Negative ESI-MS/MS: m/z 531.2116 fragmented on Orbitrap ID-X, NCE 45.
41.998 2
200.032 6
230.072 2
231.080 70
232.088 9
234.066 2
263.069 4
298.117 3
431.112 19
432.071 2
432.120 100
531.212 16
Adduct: [M-H]-
Neutral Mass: 532.2198
Candidate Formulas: C16H37N8O8PS (-0.7 ppm), C26H33F5N2O2S (+1.1 ppm), C29H27F3N6O (-1.8 ppm); 205 CHNOPSFCl formulas within 5 ppm
Formula: C29H27F3N6O
Fragments: 431.112 C24H14F3N4O-, 232.088 C15H10N3-, 200.032 C9H5F3NO-
Diagnostic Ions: 41.998 = cyanate
Class: Benzene and substituted derivatives / Anilides
Name: Ponatinib
Smiles: Cc1ccc(C(=O)Nc2ccc(CN3CCN(C)CC3)c(C(F)(F)F)c2)cc1C#Cc1cnc2cccnn12
